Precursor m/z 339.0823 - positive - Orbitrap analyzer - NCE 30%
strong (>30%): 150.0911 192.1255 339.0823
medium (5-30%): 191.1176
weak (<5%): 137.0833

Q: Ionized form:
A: [M+H]+
Q: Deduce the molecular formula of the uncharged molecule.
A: C15H18N2O3S2
Q: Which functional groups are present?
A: methoxy, aniline nitrogen, sulfonamide, benzene ring, piperazine, thiophene
Q: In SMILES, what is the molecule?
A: COc1ccccc1N1CCN(S(=O)(=O)c2cccs2)CC1
Q: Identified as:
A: 1-(2-Methoxy-phenyl)-4-(thiophene-2-sulfonyl)-piperazine
